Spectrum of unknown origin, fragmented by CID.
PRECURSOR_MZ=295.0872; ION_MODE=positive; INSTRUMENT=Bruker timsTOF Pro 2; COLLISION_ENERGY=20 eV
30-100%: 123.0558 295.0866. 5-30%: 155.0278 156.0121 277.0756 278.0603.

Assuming [M+H]+, what neutral mass results? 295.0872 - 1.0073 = 294.0799 Da.
There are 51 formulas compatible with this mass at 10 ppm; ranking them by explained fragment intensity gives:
C12H14N4O3S +4.3 ppm, 100%
C7H15ClN8OS +7.2 ppm, 100%
C9H15FN4O4S +0.4 ppm, 95%
C10H8F2N8O +3.4 ppm, 95%
Parsimony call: C12H14N4O3S (+4.3 ppm, RDBE 8) beats C7H15ClN8OS, which covers the fragments equally but needs more heteroatom kinds.
Proposed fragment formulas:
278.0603 C12H12N3O3S+, loss of ammonia (H3N)
277.0756 C12H13N4O2S+, loss of water (H2O)
156.0121 C6H6NO2S+, loss of C6H9N3O
155.0278 C6H7N2OS+, loss of C6H8N2O2
123.0558 C6H7N2O+, loss of C6H8N2O2S
Putative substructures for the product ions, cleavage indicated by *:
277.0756 *C(=O)c1sc(CNC(=O)c2cc(C)n(C)n2)nc1C
156.0121 *Cc1nc(C)c(C(=O)O)s1
123.0558 *C(=O)c1cc(C)n(C)n1
Annotated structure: 2-{[(1,5-dimethyl-1H-pyrazol-3-yl)formamido]methyl}-4-methyl-1,3-thiazole-5-carboxylic acid (C12H14N4O3S), Cc1nc(CNC(=O)c2cc(C)n(C)n2)sc1C(=O)O
